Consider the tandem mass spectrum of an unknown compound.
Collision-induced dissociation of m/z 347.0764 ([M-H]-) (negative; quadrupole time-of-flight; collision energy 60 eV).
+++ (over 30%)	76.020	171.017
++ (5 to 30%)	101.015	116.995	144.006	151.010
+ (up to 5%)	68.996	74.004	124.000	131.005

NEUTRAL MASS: 348.0834
FRAGMENTS: 171.017 C7H2F3N2-, 151.010 C7HF2N2-, 144.006 C6HF3N-, 101.015 C6HN2-, 76.020 C5H2N-, 74.004 C5N-
FORMULA: C16H11F3N4O2
GROUPS: amide; nitrile; pyridine; trifluoromethyl
SMILES: N#Cc1cc(C(=O)Nc2cnc3c(c2)COCC3)cnc1C(F)(F)F
